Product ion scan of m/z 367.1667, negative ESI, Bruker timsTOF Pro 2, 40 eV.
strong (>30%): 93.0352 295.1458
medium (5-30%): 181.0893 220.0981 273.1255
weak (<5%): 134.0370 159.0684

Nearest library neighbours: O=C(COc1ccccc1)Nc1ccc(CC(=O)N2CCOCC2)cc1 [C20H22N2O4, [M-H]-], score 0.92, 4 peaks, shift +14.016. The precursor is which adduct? [M-H]-. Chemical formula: C21H24N2O4. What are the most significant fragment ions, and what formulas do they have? 295.1458 C18H19N2O2-; 273.1255 C15H17N2O3-; 93.0352 C6H5O-. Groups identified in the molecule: amide, benzene ring, morpholine. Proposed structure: CC(Oc1ccccc1)C(=O)Nc1ccc(CC(=O)N2CCOCC2)cc1.
